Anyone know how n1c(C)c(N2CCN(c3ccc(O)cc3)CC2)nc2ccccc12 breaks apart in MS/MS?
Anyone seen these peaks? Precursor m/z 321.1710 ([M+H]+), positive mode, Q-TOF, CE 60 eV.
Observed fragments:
 Peak m/z Rel. Int. Annotation
   91.055        11
   94.042        11
  102.034        54    C7H4N+
  107.050         5    C7H7O+
  108.046        12   C6H6NO+
  116.050        12    C8H6N+
  117.057         5    C8H7N+
  118.066         7    C8H8N+
  120.045         6   C7H6NO+
  130.041         9
  134.061        11   C8H8NO+
  136.076        11  C8H10NO+
  143.061       100   C9H7N2+
  145.076         5   C9H9N2+
  159.092        13 C10H11N2+
  186.104        29 C11H12N3+
Ion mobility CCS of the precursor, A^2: 175.0
